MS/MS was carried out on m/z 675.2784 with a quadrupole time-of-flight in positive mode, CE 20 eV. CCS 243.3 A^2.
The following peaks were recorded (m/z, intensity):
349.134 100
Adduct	[2M+Na]+
Formula	C16H20F2N2O3
Precursor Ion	C32H40F4N4NaO6+
